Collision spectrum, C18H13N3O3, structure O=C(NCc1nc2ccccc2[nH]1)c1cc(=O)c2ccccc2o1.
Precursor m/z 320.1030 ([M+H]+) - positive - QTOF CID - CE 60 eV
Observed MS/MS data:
Dominant, above 30% of base peak: 77.0384 / 104.0497 / 131.0609
Intermediate, 5-30%: 89.0384 / 147.0444
Minor, below 5%: 119.0610
Ion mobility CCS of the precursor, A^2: 181.6
